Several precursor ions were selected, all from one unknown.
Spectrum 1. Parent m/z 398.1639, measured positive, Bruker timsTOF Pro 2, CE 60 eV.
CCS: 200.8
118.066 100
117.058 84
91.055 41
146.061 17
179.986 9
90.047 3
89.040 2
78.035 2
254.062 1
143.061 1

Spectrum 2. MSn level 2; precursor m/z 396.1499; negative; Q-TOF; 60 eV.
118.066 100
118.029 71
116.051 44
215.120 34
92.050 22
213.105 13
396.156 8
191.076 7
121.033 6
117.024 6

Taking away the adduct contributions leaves 397.1566 from 398.1639 as [M+H]+, 397.1572 from 396.1499 as [M-H]-.
- Composition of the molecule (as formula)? C22H24ClN3O2
- Assign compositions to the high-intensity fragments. from the [M+H]+ precursor, 179.986 C8H3ClNO2+, 146.061 C9H8NO+, 118.066 C8H8N+, 117.058 C8H7N+, 90.047 C7H6+
- Give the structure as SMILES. C1(C)CCCCN1C(=O)c1ccc(NC(=O)C2(c3ccccn3)CC2)cc1Cl
